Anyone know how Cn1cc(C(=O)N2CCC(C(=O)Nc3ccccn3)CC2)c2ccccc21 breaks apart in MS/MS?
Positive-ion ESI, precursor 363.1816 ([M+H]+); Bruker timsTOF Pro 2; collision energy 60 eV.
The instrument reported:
BEGIN PEAKS
158.0608, 100.0 (C10H8NO+)
130.0656, 44.8 (C9H8N+)
128.0500, 4.2 (C9H6N+)
103.0544, 16.0
77.0385, 6.2 (C6H5+)
END PEAKS
CCS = 183.7
